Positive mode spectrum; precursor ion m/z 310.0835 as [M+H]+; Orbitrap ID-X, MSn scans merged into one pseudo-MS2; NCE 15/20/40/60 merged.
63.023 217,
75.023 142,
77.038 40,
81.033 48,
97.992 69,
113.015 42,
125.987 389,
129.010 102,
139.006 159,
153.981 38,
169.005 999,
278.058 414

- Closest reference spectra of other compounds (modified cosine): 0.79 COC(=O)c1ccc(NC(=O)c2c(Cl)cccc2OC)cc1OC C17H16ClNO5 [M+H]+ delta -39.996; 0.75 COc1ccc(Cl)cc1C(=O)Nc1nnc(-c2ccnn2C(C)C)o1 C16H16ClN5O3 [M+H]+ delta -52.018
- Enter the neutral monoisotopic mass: 309.0768
- So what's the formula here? C15H16ClNO4
- Motif-indicating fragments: 77.038 = phenyl
- RDBE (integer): 8
- Identify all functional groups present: amide; methoxy; benzene ring; furan; aryl chloride
- Enter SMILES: O=C(NCC(OC)c1ccco1)c1cc(Cl)ccc1OC
